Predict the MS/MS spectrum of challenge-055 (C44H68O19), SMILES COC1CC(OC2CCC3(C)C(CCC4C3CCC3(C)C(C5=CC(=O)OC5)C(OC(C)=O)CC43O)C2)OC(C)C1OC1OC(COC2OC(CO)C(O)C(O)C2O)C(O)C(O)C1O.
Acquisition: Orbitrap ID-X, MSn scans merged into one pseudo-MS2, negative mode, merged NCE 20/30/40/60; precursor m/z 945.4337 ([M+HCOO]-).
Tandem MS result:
S 30-100%: 55.019 [C3H3O-] / 85.029 [C4H5O2-]
M 5-30%: 43.019 [C2H3O-] / 44.998 [CHO2-] / 57.034 [C3H5O-] / 59.014 [C2H3O2-] / 71.014 [C3H3O2-] / 73.029 [C3H5O2-] / 89.024 [C3H5O3-] / 101.024 [C4H5O3-] / 113.024 [C5H5O3-] / 161.045 [C6H9O5-]
